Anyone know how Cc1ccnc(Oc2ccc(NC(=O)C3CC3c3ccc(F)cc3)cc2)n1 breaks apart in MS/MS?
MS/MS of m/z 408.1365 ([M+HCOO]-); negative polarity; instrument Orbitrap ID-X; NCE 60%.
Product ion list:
41.998  51, 44.998  999, 107.038  53, 109.041  44, 133.046  286, 134.025  40, 135.062  400, 147.057  33, 161.041  408, 200.084  37
